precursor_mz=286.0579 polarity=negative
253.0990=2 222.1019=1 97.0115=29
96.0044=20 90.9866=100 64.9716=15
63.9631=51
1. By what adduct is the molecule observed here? [M-H]-
2. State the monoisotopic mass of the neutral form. 287.0650
3. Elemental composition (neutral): C12H17NO3S2
4. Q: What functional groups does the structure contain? amide; sulfone; thiophene
5. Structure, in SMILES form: CC(Cc1cccs1)NC(=O)C1CCS(=O)(=O)C1
6. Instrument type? Bruker timsTOF Pro 2
7. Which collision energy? 40 eV
8. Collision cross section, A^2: 165.6
